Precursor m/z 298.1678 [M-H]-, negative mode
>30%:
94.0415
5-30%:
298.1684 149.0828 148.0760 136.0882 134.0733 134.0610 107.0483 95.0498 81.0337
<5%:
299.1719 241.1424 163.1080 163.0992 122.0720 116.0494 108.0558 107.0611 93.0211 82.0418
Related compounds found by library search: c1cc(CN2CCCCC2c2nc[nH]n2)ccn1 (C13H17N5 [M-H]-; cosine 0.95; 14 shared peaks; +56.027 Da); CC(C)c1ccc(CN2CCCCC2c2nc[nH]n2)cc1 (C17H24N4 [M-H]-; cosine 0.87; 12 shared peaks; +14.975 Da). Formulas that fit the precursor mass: C16H21N5O (+1.6 ppm), C12H26FNO6 (+2.2 ppm), C12H27ClFN3O2 (-8.4 ppm), C13H25N5OS (-9.7 ppm); 17 CHNOPSFCl formulas within 10 ppm. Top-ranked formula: C16H21N5O. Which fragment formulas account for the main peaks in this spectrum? 149.0828 C7H9N4-; 148.0760 C9H10NO-; 136.0882 C7H10N3-; 134.0733 C7H8N3-; 94.0415 C4H4N3-. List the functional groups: amide, tertiary amine, benzene ring, piperidine. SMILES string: CNC(=O)c1ccc(CN2CCCCC2c2nc[nH]n2)cc1. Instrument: Bruker timsTOF Pro 2. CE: 40 eV. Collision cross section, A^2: 176.2.
